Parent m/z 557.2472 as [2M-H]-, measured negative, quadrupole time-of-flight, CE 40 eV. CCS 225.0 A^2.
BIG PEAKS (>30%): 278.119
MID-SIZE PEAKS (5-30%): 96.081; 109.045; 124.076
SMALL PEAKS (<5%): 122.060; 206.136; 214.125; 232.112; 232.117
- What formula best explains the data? C15H18FNO3
- SMILES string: Cc1cc(F)cc(C(=O)N2CCCC(C)C2C(=O)O)c1
